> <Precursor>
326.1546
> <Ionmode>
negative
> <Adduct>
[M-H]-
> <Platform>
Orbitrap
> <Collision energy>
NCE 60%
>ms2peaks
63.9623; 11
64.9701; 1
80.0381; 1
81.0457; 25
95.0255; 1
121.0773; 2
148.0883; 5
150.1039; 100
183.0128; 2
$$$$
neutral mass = 327.1617
formula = C15H25N3O3S
fragments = 150.1039 C8H12N3-, 81.0457 C4H5N2-, 63.9623 O2S-
groups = sulfonamide; piperidine; pyrazole
smiles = O=S(=O)(CCC1CCCOC1)N1CCCC(c2ccn[nH]2)C1
